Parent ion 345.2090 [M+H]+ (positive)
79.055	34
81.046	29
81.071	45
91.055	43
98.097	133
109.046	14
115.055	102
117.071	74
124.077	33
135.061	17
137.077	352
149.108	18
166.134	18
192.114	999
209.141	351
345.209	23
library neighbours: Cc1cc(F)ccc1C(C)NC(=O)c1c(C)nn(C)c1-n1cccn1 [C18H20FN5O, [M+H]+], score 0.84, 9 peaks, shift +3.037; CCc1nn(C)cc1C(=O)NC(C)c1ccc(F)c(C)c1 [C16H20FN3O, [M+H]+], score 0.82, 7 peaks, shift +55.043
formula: C19H25FN4O
fragments: 209.141 C10H17N4O+; 192.114 C10H14N3O+; 137.077 C9H10F+; 124.077 C7H10NO+; 98.097 C6H12N+; 81.071 C6H9+
smiles: Cc1ccc(C(C)NC(=O)N2CCC(Cn3cccn3)CC2)cc1F
instrument: Bruker timsTOF Pro 2
collision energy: 20/40/60 eV combined
ccs: 173.5
